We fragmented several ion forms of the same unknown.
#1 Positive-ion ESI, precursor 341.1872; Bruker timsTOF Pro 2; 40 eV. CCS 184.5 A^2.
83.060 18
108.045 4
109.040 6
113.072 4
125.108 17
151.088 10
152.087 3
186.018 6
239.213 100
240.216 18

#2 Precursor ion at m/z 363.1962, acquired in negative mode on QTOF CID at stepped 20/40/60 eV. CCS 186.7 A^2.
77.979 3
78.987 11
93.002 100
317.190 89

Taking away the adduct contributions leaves 318.1980 from 341.1872 as [M+Na]+, 318.1980 from 363.1962 as [M+HCOO]-.
Question: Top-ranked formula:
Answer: C15H30N2O3S
Question: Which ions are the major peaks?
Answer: from the [M+Na]+ precursor, 239.213 C14H27N2O+, 125.108 C7H13N2+, 113.072 C5H9N2O+, 108.045 C6H6NO+, 83.060 C4H7N2+
Question: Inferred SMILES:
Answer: C(C)(CS(C)(=O)=O)NC(=O)N1CCCCC1CCC(C)C
Question: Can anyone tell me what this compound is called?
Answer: N-(1-methanesulfonylpropan-2-yl)-2-(3-methylbutyl)piperidine-1-carboxamide
